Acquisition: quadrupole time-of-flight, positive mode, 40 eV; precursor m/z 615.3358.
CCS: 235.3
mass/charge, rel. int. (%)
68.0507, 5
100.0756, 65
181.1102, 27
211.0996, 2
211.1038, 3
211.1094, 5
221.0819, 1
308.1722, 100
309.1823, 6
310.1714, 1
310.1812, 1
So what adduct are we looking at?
[2M+H]+
What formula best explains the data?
C14H21N5O3
Which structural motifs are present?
amide; lactam; methoxy; secondary amine; piperazine; pyrrolidine; pyrazole
SMILES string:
COC1CNC(C(=O)N2CCN(c3cnn(C)c3)C(=O)C2)C1
Which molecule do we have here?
4-[(2S,4S)-4-methoxypyrrolidine-2-carbonyl]-1-(1-methyl-1H-pyrazol-4-yl)piperazin-2-one
